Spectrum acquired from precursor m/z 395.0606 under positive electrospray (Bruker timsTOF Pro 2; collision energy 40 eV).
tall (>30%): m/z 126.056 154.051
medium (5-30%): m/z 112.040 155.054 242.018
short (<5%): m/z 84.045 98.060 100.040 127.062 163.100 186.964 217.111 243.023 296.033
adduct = [M+H]+
neutral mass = 394.0528
precursor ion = C17H20BrN2O4+
fragments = 242.018 C10H13BrNO+; 154.051 C7H8NO3+; 126.056 C6H8NO2+; 112.040 C5H6NO2+; 84.045 C4H6NO+
formula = C17H19BrN2O4
rdbe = 9
groups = amide, imide, benzene ring, aryl bromide
name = 1-[3-(7-bromo-2,2-dimethyl-3,4-dihydro-2H-1,4-benzoxazin-4-yl)-3-oxopropyl]pyrrolidine-2,5-dione
smiles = CC1(C)CN(C(=O)CCN2C(=O)CCC2=O)c2ccc(Br)cc2O1
